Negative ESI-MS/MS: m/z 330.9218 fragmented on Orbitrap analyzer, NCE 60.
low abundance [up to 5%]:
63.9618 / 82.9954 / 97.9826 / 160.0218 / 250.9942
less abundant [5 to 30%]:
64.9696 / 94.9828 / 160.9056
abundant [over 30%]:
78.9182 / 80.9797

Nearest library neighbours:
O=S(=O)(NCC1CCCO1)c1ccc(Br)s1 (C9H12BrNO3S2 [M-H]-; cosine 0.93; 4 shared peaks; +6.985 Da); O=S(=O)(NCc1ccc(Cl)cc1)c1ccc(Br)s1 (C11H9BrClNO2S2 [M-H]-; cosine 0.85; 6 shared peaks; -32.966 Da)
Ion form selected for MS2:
[M-H]-
What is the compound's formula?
C10H9BrN2O2S2
Q: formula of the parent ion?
C10H8BrN2O2S2-
2D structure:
O=S(=O)(NCc1cccnc1)c1ccc(Br)s1
